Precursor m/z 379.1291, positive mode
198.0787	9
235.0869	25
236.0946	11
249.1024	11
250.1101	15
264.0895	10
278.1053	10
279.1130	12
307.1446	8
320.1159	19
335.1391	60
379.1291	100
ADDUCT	[M+H]+
NEUTRAL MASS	378.1216
FORMULA	C21H18N2O5
RDBE	14
CLASS	Alkaloids and derivatives > Camptothecins
NP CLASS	Alkaloids / Tryptophan alkaloids / Pyrroloquinoline alkaloids
GROUPS	lactone, alcohol, methoxy, benzene ring, pyridine
SMILES	CCC1(O)C(=O)OCc2c1cc1n(c2=O)Cc2cc3c(OC)cccc3nc2-1
NAME	9-Methoxycamptothecin
MAIN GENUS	Nothapodytes
INSTRUMENT	Orbitrap ID-X
COLLISION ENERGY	NCE 20/45/60 merged
